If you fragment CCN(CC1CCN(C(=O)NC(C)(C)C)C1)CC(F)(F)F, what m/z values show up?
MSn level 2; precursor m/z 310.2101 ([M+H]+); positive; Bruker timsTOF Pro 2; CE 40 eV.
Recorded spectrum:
<peaks>
  <p mz="84.0812" intensity="46" assignment="C5H10N+"/>
  <p mz="92.0313" intensity="2" assignment="C3H4F2N+"/>
  <p mz="112.0376" intensity="12" assignment="C3H5F3N+"/>
  <p mz="140.0690" intensity="100" assignment="C5H9F3N+"/>
  <p mz="211.1424" intensity="10" assignment="C9H18F3N2+"/>
  <p mz="237.1217" intensity="8" assignment="C10H16F3N2O+"/>
</peaks>
Collision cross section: 165.8
